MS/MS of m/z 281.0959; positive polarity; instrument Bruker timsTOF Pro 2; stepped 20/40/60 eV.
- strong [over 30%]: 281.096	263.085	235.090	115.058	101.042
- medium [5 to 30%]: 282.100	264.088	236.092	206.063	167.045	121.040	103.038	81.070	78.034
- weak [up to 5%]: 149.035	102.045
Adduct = [M+H]+
Formula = C13H16N2O3S
Smiles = CC1(CNC(=O)c2ccc(C(=O)O)nc2)CCCS1
